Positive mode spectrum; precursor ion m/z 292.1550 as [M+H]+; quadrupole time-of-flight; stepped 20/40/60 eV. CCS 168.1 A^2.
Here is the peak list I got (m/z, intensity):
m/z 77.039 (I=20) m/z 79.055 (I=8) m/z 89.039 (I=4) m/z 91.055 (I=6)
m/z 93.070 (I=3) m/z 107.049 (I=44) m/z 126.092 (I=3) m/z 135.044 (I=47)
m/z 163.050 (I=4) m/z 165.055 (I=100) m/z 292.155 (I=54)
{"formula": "C16H21NO4", "smiles": "COc1ccc(C(=O)O)cc1CN1CCOC2CCCC21", "name": "rac-3-{[(4aR,7aS)-octahydrocyclopenta[b][1,4]oxazin-4-yl]methyl}-4-methoxybenzoic acid"}
